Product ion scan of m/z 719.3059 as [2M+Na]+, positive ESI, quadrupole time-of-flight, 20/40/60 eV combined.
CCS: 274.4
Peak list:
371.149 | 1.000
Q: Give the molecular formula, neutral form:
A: C20H20N4O2
Q: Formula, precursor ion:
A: C40H40N8NaO4+
Q: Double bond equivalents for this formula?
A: 13
